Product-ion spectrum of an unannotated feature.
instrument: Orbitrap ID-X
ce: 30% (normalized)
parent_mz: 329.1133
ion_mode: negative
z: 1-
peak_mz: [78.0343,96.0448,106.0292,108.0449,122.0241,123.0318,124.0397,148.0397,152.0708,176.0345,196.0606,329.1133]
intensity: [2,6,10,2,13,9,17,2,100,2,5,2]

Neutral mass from [M-H]-: 329.1133 + 1.0073 = 330.1206 Da.
29 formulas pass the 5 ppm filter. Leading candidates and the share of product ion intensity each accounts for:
C11H19N6O4P +0.1 ppm, 100%
C12H19ClN6O3 -0.4 ppm, 100%
C10H15FN8O4 +1.7 ppm, 100%
C17H18N2O5 -3.0 ppm, 100%
Tie-break: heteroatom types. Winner C17H18N2O5 (-3.0 ppm, RDBE 10); runner-up C11H19N6O4P needs more element kinds.
Reading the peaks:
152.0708 C8H10NO2-, loss of C9H7NO3
124.0397 C6H6NO2-, loss of C11H11NO3
123.0318 C6H5NO2-, loss of C11H12NO3
122.0241 C6H4NO2-, loss of C11H13NO3
106.0292 C6H4NO-, loss of C11H13NO4
96.0448 C5H6NO-, loss of C12H11NO4
Substructure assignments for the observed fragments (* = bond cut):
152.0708 *c1cc(=O)c(OCC)cn1C
124.0397 *Oc1cn(C)c(*)cc1=O
123.0318 *Oc1cn(C)c(*)cc1=O
122.0241 *Oc1cn(C)c(*)cc1=O
Identified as N(Cc1ccc2c(c1)OCO2)C(=O)c1cc(=O)c(OCC)cn1C (molecular formula C17H18N2O5).
